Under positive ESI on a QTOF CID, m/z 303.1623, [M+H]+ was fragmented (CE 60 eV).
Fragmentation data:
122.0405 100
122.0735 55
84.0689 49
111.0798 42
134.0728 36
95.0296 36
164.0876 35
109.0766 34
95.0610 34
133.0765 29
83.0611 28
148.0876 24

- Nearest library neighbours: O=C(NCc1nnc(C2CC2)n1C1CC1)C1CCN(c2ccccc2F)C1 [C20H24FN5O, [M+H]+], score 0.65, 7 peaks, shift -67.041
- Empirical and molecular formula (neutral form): C16H19FN4O
- Major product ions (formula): 164.0876 C10H11FN+; 133.0765 C8H9N2+; 122.0405 C7H5FN+; 95.0296 C6H4F+; 84.0689 C4H8N2+; 83.0611 C4H7N2+
- Substance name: 3-[(1,5-dimethyl-1H-pyrazol-4-yl)amino]-1-(2-fluorophenyl)piperidin-2-one
- What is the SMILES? Cc1c(NC2CCCN(c3ccccc3F)C2=O)cnn1C
